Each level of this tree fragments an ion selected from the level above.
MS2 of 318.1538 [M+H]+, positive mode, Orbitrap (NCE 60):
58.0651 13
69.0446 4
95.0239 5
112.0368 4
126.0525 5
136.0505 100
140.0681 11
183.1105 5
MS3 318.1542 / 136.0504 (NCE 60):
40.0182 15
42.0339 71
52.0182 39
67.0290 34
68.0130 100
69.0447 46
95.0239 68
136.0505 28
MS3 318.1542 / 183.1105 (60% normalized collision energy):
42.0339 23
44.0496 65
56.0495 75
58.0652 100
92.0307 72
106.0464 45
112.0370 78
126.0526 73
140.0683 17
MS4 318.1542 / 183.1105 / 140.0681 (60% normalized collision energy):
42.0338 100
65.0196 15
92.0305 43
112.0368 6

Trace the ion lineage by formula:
C13H19F3N5O+, minus C7H13F3N2 gives C6H6N3O+
C13H19F3N5O+, minus C6H5N3O gives C7H14F3N2+, minus C2H5N gives C5H9F3N+
formula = C13H18F3N5O
smiles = Cc1nccc(NC(=O)N2CCCN(CC(F)(F)F)CC2)n1
